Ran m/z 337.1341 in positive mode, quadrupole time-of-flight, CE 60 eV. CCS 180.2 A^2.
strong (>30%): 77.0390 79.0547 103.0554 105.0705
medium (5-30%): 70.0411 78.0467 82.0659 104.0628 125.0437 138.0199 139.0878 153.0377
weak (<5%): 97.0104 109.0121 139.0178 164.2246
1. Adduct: [M+H]+
2. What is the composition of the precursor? C15H21N4O3S+
3. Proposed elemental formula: C15H20N4O3S
4. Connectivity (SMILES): CCc1ccc(S(=O)(=O)N2CCC(O)(Cn3ccnn3)C2)cc1
